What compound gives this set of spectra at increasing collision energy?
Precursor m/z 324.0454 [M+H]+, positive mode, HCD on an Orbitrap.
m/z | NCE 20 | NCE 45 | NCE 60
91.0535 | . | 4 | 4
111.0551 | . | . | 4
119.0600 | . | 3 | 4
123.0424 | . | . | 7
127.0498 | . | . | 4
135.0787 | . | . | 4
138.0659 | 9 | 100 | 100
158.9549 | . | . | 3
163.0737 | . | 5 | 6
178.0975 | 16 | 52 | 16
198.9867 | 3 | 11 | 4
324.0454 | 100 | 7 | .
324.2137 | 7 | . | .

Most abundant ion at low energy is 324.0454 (C12H15BrN5O+); at high energy it is 138.0659 (C6H8N3O+).
Interpreted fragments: 198.9867 C7H8BrN2+, 178.0975 C9H12N3O+, 138.0659 C6H8N3O+. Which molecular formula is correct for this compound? C12H14BrN5O. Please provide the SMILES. COc1cnc(N2CC(Cn3cc(Br)cn3)C2)nc1.
